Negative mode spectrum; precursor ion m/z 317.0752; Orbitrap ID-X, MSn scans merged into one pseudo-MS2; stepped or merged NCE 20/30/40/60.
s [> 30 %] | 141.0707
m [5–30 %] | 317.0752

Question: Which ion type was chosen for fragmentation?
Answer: [M-H]-
Question: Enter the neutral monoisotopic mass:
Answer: 318.0827
Question: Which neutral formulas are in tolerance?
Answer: C9H18ClF2N4O2P (+0.3 ppm), C19H14N2OS (-0.7 ppm), C7H14F3N6O3P (+2.4 ppm), C7H17F2N6O2PS (-4.6 ppm), C13H16ClF5O (+4.7 ppm); 36 CHNOPSFCl formulas within 5 ppm
Question: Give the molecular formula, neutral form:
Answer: C19H14N2OS
Question: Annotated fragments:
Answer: 141.0707 C11H9-
Question: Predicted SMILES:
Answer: O=C(Cc1cccc2ccccc12)Nc1ccc2scnc2c1
